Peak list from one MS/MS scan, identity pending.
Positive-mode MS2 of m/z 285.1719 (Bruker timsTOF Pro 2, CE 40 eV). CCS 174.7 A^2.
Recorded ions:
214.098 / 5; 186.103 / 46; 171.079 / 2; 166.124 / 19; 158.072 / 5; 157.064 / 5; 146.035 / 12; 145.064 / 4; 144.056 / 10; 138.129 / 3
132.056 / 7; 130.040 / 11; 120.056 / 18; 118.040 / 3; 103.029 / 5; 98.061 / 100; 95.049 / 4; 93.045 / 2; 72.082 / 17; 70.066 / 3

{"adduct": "[M+H]+", "neutral_mass": "284.1637", "precursor_ion": "C16H21N4O+", "fragments": "186.103 C11H12N3+; 166.124 C10H16NO+; 120.056 C6H6N3+; 98.061 C5H8NO+; 72.082 C4H10N+", "formula": "C16H20N4O", "rdbe": "9", "groups": "amide; aniline nitrogen; nitrile; pyridine; pyrrolidine", "smiles": "N#Cc1ccc(NC2CCC(C(=O)N3CCCC3)C2)cn1"}
